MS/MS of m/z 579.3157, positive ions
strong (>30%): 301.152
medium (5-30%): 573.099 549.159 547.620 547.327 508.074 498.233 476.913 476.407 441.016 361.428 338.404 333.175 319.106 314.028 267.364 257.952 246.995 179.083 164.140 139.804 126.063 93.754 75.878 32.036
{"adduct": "[2M+Na]+", "neutral_mass": "278.1630", "formula": "C15H22N2O3", "fragments": "301.152 C15H22N2NaO3+", "groups": "amide; alcohol; aniline nitrogen; benzene ring", "smiles": "CC1OCCC1(O)CNC(=O)c1cccc(N(C)C)c1", "instrument": "Bruker timsTOF Pro 2", "collision_energy": "60 eV", "ccs": "235.6"}
